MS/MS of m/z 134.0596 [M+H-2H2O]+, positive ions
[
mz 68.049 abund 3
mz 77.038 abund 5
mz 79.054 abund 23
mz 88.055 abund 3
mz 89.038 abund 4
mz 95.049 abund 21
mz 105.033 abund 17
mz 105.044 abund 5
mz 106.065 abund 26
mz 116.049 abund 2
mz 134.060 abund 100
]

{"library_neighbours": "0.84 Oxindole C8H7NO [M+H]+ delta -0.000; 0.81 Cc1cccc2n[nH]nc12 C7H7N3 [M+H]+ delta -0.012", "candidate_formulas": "C6H13F2NS (-1.3 ppm), C8H11NO3 (-2.6 ppm)", "formula": "C8H11NO3", "smiles": "CCCc1nc(C)c(C(=O)O)o1", "instrument": "Orbitrap ID-X", "collision_energy": "NCE 20/45/60 merged"}
